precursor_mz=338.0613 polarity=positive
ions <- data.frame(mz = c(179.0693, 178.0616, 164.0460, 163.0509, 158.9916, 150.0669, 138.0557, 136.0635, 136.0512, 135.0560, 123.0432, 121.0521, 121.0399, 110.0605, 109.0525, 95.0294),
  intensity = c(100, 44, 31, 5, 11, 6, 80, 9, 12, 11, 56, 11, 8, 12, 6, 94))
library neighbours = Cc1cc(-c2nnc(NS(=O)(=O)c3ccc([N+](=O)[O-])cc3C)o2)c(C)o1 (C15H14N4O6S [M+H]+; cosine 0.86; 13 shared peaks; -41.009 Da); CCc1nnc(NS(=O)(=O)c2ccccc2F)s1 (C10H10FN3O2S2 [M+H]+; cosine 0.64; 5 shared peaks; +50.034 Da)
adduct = [M+H]+
neutral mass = 337.0533
candidate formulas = C14H12FN3O4S (+2.3 ppm), C8H21Cl2N5OS2 (-7.2 ppm), C8H12ClF4N5O3 (-7.3 ppm); 98 CHNOPSFCl formulas within 10 ppm
formula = C14H12FN3O4S
smiles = c1cc(S(=O)(=O)Nc2nnc(-c3cc(C)oc3C)o2)ccc1F
instrument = Bruker timsTOF Pro 2
collision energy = 40 eV
ccs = 175.5
